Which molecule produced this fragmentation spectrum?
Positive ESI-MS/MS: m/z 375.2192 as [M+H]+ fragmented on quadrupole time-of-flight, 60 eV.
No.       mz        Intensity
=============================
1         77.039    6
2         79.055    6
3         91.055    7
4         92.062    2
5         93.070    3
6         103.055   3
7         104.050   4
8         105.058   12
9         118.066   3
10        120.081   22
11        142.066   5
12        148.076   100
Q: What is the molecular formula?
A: C23H26N4O
Q: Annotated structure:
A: CN(C)c1ccc(C(=O)N2CCN(Cc3cccc4cccnc34)CC2)cc1
